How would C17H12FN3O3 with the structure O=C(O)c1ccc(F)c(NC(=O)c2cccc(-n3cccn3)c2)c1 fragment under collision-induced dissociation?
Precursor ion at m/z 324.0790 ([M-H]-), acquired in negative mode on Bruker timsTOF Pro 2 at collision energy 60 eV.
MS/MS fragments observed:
67.0307 9 C3H3N2-
90.0349 3 C6H4N-
110.0402 3 C6H5FN-
116.0477 3
116.0509 4
118.0298 42 C7H4NO-
141.0460 100 C9H5N2-
193.0515 4 C13H7NO-
Ion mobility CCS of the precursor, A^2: 171.3
